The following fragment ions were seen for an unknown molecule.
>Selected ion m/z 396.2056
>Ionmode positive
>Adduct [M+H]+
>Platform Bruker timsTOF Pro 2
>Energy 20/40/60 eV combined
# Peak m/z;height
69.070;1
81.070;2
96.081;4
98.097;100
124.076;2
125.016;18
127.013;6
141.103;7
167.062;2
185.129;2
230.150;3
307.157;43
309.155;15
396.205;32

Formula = C20H30ClN3O3
Smiles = CC(C)C(NC(=O)N1CCCC(N(C)CC(=O)O)CC1)c1ccccc1Cl
Name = 2-[(1-{[1-(2-chlorophenyl)-2-methylpropyl]carbamoyl}azepan-4-yl)(methyl)amino]acetic acid
